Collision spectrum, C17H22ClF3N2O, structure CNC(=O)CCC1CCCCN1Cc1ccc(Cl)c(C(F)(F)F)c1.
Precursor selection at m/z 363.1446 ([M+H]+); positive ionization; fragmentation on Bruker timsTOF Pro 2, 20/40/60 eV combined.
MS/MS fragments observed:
Peak	Peak m/z	relative abundance
1	138.028	2
2	138.092	5
3	143.006	6
4	158.034	11
5	193.003	100
6	222.029	2
7	332.103	3
8	363.146	84
Ion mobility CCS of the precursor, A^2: 176.9
